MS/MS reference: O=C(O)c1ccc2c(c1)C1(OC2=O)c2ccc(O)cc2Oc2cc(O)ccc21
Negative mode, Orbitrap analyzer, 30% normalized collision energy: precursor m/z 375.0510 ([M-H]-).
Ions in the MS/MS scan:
[243.081, 21] (C18H11O-),[245.060, 32],[259.075, 22] (C18H11O2-),[285.055, 34] (C19H9O3-),[286.063, 195] (C19H10O3-),[287.070, 1000] (C19H11O3-),[289.050, 23],[330.052, 640] (C20H10O5-),[331.060, 518] (C20H11O5-),[375.050, 30] (C21H11O7-)
